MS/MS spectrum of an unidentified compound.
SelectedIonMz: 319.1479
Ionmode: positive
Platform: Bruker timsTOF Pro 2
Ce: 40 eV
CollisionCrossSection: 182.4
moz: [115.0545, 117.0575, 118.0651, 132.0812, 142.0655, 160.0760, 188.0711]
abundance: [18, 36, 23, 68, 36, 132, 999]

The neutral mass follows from [M+H]+ as 319.1479 - 1.0073 = 318.1406 Da.
The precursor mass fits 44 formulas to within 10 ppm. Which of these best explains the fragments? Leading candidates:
C17H22N2O2S +1.3 ppm, 100%
C8H21F2N6O3P +8.0 ppm, 98%
C17H19FN2O3 +8.3 ppm, 100%
C17H22N2O2S and C17H19FN2O3 explain the fragments about equally well. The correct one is C17H22N2O2S (+1.3 ppm, RDBE 8).
Consistent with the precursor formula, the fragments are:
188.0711 C11H10NO2+, loss of C6H13NS
160.0760 C10H10NO+, loss of C7H13NOS
142.0655 C10H8N+, loss of C7H15NO2S
132.0812 C9H10N+, loss of C8H13NO2S
117.0575 C8H7N+, loss of C9H16NO2S
Structural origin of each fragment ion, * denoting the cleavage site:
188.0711 *C(=O)c1ccc2c(c1)CCC(=O)N2C
160.0760 *c1ccc2c(c1)CCC(=O)N2C
Best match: 1-methyl-6-(2-propyl-1,3-thiazolidine-3-carbonyl)-1,2,3,4-tetrahydroquinolin-2-one (C17H22N2O2S), SMILES CCCC1SCCN1C(=O)c1ccc2c(c1)CCC(=O)N2C
